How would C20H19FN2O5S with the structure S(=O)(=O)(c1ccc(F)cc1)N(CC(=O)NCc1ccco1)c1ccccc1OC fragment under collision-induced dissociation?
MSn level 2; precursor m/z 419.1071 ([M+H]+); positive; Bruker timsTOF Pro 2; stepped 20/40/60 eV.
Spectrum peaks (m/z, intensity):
1) 81.0338  16
2) 120.0447  10
3) 121.0526  27
4) 123.0680  7
5) 136.0761  100
6) 137.0476  2
7) 192.0894  3
8) 260.1163  49
